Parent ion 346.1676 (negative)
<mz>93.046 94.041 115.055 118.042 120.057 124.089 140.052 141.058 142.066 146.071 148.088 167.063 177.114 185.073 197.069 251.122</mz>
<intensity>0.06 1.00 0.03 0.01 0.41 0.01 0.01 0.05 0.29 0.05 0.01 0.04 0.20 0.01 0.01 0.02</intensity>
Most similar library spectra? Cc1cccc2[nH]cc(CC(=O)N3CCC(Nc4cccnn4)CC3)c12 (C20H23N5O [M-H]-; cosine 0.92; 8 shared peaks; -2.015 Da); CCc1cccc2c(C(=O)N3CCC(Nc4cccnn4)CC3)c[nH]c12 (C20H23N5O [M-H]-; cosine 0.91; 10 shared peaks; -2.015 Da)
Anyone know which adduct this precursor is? [M-H]-
Formula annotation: C20H21N5O
Give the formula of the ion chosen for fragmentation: C20H20N5O-
Which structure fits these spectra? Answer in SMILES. O=C(c1ccc(-c2ccccc2)[nH]1)N1CCC(Nc2cccnn2)CC1
Instrument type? Bruker timsTOF Pro 2
Energy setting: 60 eV
Collision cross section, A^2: 184.3
